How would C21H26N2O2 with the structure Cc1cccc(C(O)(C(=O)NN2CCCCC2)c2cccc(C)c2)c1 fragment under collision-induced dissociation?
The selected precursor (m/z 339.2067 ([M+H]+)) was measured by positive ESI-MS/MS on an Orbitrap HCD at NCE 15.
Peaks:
mz,intensity,formula
84.0807,54,C5H10N+
99.0916,39,C5H11N2+
236.1074,6,C16H14NO+
237.1153,6,C16H15NO+
238.1230,3,C16H16NO+
321.1965,100,C21H25N2O+
